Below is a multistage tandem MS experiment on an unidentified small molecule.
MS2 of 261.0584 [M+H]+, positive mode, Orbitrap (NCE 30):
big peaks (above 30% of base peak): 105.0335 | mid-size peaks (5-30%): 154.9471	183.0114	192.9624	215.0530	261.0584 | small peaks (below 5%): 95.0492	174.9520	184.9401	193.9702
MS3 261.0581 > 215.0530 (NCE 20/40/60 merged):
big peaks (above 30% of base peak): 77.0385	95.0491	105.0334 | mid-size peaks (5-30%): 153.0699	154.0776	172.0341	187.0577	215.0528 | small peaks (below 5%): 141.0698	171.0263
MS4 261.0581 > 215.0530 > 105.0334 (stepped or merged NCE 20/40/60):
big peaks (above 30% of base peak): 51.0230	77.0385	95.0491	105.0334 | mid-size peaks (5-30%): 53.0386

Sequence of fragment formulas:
C14H13O3S+ -(CH2O2)-> C13H11OS+ -(C6H6S)-> C7H5O+
Formula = C14H12O3S
Class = Organic oxygen compounds > Organooxygen compounds > Carbonyl compounds
Name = tiaprofenic acid
Smiles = CC(C(=O)O)c1ccc(C(=O)c2ccccc2)s1
